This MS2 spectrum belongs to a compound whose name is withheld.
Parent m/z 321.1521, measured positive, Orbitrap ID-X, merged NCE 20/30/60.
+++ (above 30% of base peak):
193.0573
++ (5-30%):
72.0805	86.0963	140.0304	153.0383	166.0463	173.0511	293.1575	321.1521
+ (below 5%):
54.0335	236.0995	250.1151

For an [M+H]+ ion, the uncharged species has mass 321.1521 - 1.0073 = 320.1448 Da.
5 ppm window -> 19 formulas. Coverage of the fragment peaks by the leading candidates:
C16H18F2N4O -0.1 ppm, 100%
C10H20N6O6 +1.2 ppm, 100%
C11H24N6OS2 -1.5 ppm, 87%
C9H15F3N10 +4.7 ppm, 87%
The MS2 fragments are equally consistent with C16H18F2N4O and with C10H20N6O6; C16H18F2N4O is the formula (-0.1 ppm, RDBE 9).
Peak-by-peak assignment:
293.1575 C15H19F2N4+, loss of carbon monoxide (CO)
193.0573 C10H7F2N2+, loss of C6H12N2O
173.0511 C10H6FN2+, loss of C6H13FN2O
86.0963 C5H12N+, loss of C11H7F2N3O
72.0805 C4H10N+, loss of C12H9F2N3O
Here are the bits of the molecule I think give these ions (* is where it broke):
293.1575 *CN(Cc1ccn(-c2c(F)cccc2F)n1)CC(C)N(*)C
193.0573 *Cc1ccn(-c2c(F)cccc2F)n1
72.0805 *CC(C)N(*)C
The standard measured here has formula C16H18F2N4O and structure CC1CN(Cc2ccn(-c3c(F)cccc3F)n2)CC(=O)N1C.
